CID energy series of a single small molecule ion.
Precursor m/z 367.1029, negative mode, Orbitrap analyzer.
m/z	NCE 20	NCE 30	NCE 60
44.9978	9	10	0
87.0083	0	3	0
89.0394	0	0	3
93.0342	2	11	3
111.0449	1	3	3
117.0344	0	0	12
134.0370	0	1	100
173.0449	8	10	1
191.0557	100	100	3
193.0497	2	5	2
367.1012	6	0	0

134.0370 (C8H6O2-) becomes the base peak at high energy, while 191.0557 (C7H11O6-) holds that role at low energy.
ADDUCT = [M-H]-
FRAGMENTS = 191.0557 C7H11O6-, 173.0449 C7H9O5-, 134.0370 C8H6O2-, 117.0344 C8H5O-, 93.0342 C6H5O-
FORMULA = C17H20O9
CLASS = Organic oxygen compounds > Organooxygen compounds > Alcohols and polyols
SMILES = COc1cc(C=CC(=O)OC2CC(O)(C(=O)O)CC(O)C2O)ccc1O
REPORTED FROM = Coffea canephora, Artemisia annua, among others
